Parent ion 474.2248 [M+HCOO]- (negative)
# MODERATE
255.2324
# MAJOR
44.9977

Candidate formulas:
C22H37FNO2PS (-0.2 ppm), C23H31N3O5 (+0.5 ppm), C21H33F2N3O2S (+1.0 ppm), C24H27N7O (-2.6 ppm), C14H30F3N9OS (+4.6 ppm); 43 CHNOPSFCl formulas within 5 ppm
What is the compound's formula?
C23H31N3O5
Structure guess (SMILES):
COc1ccccc1N1CCN(CCNC(=O)c2cc(OC)c(OC)c(OC)c2)CC1
Instrument:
Orbitrap ID-X
Which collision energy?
NCE 60
